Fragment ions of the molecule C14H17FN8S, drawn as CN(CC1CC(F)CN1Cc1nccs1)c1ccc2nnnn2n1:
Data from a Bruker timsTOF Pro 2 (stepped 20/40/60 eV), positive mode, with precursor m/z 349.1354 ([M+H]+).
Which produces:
m/z 98.0061 <1.000> <C4H4NS+>; 93.0449 <0.517>; 185.0547 <0.333> <C8H10FN2S+>; 165.0488 <0.224> <C8H9N2S+>; 349.1362 <0.172> <C14H18FN8S+>; 86.0057 <0.078> <C3H4NS+>; 114.0718 <0.077> <C6H9FN+>; 94.0653 <0.076> <C6H8N+>.
Ion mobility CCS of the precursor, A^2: 170.5
